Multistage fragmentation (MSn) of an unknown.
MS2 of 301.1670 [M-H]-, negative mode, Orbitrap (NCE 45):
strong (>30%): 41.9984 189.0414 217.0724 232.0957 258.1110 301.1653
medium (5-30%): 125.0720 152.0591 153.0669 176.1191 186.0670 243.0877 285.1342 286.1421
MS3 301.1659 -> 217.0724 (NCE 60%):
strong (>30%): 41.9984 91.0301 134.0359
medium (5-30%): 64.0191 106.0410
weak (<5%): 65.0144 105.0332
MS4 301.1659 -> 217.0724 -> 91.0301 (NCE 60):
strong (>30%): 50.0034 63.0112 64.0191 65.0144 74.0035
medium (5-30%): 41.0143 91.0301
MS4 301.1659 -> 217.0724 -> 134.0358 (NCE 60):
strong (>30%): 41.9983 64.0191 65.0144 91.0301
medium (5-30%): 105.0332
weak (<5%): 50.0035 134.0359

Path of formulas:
C16H21N4O2- -(C6H12)-> C10H9N4O2- -(C5H6N2O2)-> C5H3N2-
C16H21N4O2- -(C6H12)-> C10H9N4O2- -(C4H5NO)-> C6H4N3O-
Which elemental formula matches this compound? C16H22N4O2. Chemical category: Organic acids and derivatives > Carboxylic acids and derivatives > Amino acids, peptides, and analogues. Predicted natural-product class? Alkaloids > Histidine alkaloids. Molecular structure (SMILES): C=CC(C)(C)c1[nH]cnc1C=C1NC(=O)C(C(C)C)NC1=O. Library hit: Aurantiamine.
